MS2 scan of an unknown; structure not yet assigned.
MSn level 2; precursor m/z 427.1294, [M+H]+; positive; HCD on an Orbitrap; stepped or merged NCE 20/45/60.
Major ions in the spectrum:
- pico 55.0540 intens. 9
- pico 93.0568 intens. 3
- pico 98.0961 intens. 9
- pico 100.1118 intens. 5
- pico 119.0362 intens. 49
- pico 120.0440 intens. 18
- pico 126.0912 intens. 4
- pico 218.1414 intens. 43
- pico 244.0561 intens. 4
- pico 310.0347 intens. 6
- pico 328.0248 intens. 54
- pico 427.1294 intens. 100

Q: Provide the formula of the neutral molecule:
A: C20H21F3N2O3S
Q: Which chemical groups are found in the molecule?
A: amide; aniline nitrogen; sulfonamide; benzene ring; trifluoromethyl
Q: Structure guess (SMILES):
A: c1ccc(C(F)(F)F)cc1S(=O)(=O)Nc1ccc(C(=O)N2CCCCCC2)cc1
